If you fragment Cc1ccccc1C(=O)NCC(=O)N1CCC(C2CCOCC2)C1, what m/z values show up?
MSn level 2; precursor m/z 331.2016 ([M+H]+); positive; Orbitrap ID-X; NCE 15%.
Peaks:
ion at 119.0491, 11 <C8H7O+> / ion at 156.1383, 100 <C9H18NO+> / ion at 176.0709, 8 <C10H10NO2+> / ion at 331.2026, 9 <C19H27N2O3+>
